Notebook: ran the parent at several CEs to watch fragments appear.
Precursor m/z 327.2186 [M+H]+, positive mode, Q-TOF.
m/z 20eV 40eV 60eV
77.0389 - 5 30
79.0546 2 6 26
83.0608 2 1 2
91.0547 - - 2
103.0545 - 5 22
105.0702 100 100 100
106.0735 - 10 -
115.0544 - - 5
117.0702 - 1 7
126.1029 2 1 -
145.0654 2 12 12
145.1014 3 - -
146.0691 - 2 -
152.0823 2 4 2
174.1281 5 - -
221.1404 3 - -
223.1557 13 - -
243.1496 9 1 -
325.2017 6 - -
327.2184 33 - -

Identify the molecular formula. C19H26N4O
Deduced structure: Cc1ccc(CN(CC(=O)Nc2c(C)nn(C)c2C)C2CC2)cc1
